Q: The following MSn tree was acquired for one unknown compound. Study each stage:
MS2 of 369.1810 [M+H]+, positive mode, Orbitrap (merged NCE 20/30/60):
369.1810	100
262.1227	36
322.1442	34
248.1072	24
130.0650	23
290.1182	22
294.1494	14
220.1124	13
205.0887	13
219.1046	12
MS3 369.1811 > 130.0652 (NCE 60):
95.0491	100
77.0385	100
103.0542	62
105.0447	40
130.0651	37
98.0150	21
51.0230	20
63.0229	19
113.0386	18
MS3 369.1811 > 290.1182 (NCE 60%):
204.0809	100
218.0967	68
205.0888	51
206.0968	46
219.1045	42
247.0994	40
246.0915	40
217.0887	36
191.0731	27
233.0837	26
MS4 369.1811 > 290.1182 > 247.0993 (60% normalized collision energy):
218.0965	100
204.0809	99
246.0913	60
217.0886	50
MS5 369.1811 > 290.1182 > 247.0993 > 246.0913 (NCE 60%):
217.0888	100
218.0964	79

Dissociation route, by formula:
C21H25N2O4+ -(C12H17NO4)-> C9H8N+
C21H25N2O4+ -(C2H9NO2)-> C19H16NO2+ -(C2H3O)-> C17H13NO+ -(H)-> C17H12NO+
FORMULA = C21H24N2O4
CLASS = Alkaloids and derivatives > Vobasan alkaloids
SMILES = CC=C1C[N+](C)([O-])C2Cc3c([nH]c4ccccc34)C(=O)CC1C2C(=O)OC
